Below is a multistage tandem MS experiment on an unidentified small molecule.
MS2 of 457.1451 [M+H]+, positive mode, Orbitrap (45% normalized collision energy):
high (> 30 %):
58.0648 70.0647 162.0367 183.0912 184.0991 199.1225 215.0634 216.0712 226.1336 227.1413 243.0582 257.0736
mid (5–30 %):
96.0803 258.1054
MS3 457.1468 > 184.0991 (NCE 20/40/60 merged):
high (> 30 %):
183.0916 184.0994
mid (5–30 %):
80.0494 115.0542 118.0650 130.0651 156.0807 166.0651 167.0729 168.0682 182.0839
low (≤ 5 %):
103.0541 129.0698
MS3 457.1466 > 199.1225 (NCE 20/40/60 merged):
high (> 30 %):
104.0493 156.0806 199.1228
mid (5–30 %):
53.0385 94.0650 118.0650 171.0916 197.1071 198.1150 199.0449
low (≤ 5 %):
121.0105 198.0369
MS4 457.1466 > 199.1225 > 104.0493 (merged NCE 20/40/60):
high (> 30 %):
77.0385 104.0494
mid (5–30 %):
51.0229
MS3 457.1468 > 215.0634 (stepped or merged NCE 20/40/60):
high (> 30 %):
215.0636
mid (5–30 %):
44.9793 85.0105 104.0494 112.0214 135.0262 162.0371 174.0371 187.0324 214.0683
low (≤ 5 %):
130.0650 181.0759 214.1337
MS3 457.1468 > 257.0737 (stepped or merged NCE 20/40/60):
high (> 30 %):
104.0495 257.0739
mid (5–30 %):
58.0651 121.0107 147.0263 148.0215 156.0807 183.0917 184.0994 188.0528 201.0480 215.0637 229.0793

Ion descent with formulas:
C23H26ClN4O2S+ -(C11H15ClN2O2)-> C12H11N2S+
C23H26ClN4O2S+ -(C9H13ClN2O)-> C14H13N2OS+
Formula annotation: C23H25ClN4O2S. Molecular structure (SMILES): COc1ccc(NC(=O)CSC2=NC3(CCN(C)CC3)N=C2c2ccccc2)cc1Cl.
